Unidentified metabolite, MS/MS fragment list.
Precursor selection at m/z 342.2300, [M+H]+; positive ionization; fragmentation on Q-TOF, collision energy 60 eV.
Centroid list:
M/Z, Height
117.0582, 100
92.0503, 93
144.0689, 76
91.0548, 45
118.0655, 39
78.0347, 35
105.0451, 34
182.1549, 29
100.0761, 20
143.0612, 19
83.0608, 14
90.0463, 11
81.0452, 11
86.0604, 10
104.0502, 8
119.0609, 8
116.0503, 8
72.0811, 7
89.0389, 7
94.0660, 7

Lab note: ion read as [M+H]+, so M = 342.2300 - 1.0073 = 341.2227 Da.
Formula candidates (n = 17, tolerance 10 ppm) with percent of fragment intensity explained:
C16H28FN5O2 +0.1 ppm, 95%
C17H32N3O2P -1.4 ppm, 95%
C19H27N5O +3.4 ppm, 100%
Best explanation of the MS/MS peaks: C19H27N5O (+3.4 ppm, RDBE 9).
So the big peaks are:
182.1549 C11H20NO+, loss of C8H8N4
100.0761 C5H10NO+, loss of C14H18N4; methylene-morpholinium
94.0660 C6H8N+, loss of C13H20N4O
92.0503 C6H6N+, loss of C13H22N4O
91.0548 C7H7+, loss of C12H21N5O
86.0604 C4H8NO+, loss of C15H20N4
81.0452 C4H5N2+, loss of C15H23N3O
78.0347 C5H4N+, loss of C14H24N4O
72.0811 C4H10N+, loss of C15H18N4O
Fragment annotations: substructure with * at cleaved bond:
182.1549 *CN1CCOC(C2CCCCC2)C1
100.0761 *CN1CCOC(*)C1
94.0660 *Cc1cccnc1
92.0503 *Cc1cccnc1
Answer: 2-cyclohexyl-4-({1-[(pyridin-3-yl)methyl]-1H-1,2,3-triazol-4-yl}methyl)morpholine; C19H27N5O; c1cncc(Cn2cc(CN3CCOC(C4CCCCC4)C3)nn2)c1
